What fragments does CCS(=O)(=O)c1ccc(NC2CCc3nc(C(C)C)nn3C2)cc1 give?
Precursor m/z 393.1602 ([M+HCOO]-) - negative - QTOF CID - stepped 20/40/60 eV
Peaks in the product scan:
91.0439 (5)
107.0382 (6)
155.0052 (16)
184.0447 (27)
239.1278 (3)
254.1524 (8)
270.1445 (5)
270.1483 (4)
270.1563 (6)
325.1866 (3)
347.1556 (100)
CCS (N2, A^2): 206.8
